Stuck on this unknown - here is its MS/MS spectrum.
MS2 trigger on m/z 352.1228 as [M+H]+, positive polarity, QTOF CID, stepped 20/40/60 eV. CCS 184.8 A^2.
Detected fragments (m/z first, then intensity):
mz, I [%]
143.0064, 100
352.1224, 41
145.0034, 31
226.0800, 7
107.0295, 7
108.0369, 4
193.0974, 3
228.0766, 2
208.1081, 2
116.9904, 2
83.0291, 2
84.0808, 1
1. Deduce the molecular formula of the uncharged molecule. C17H19ClFN3O2
2. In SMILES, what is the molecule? c1(CN2CCCC(NC(=O)c3cc(C)no3)C2)ccc(F)cc1Cl
